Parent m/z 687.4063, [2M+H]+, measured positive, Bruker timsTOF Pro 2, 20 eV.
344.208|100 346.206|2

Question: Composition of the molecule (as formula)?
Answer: C18H25N5O2
